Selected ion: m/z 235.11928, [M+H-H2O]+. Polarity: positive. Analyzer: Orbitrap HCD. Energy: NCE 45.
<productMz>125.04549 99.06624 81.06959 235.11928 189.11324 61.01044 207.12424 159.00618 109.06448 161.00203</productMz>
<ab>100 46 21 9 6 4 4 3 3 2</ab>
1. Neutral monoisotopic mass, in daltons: 252.1222
2. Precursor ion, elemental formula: C11H15N4O2+
3. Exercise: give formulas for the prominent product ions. 207.12424 C10H15N4O+, 189.11324 C10H13N4+, 125.04549 C4H5N4O+, 99.06624 C3H7N4+, 81.06959 C6H9+
4. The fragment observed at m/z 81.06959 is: C6H9+
5. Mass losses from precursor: CO (carbon monoxide) to 207.12424, CH2O2 (formic acid (or H2O + CO)) to 189.11324
6. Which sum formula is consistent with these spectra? C11H16N4O3
7. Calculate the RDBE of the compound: 6
8. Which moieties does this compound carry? carboxylic acid; amide
9. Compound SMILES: Cc1nc(NC(=O)C2CCCC(C(=O)O)C2)n[nH]1
